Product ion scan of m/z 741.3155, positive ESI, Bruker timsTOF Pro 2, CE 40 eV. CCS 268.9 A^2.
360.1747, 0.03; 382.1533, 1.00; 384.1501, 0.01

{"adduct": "[2M+Na]+", "neutral_mass": "359.1634", "formula": "C22H21N3O2", "precursor_ion": "C44H42N6NaO4+", "fragments": "382.1533 C22H21N3NaO2+"}
